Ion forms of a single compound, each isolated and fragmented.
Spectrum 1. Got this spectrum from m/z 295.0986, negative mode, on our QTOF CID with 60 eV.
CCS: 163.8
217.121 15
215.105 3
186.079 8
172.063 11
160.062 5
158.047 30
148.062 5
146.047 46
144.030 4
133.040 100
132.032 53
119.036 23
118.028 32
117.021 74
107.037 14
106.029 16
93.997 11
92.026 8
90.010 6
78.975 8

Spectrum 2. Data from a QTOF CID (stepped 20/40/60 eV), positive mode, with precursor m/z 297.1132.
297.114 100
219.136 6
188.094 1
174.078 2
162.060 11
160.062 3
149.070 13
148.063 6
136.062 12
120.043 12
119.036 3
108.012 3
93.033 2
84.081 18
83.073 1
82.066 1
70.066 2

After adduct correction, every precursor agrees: 296.1059 from 295.0986 as [M-H]-; 296.1059 from 297.1132 as [M+H]+.
Empirical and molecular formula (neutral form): C11H16N6O2S. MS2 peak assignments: from the [M+H]+ precursor, 219.136 C10H15N6+; 162.060 C6H12NO2S+; 148.063 C6H6N5+; 136.062 C5H6N5+; 84.081 C5H10N+. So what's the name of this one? N-{[(2R)-1-methanesulfonylpyrrolidin-2-yl]methyl}-7H-purin-6-amine. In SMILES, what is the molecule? C1CC(CNc2ncnc3nc[nH]c23)N(S(C)(=O)=O)C1.
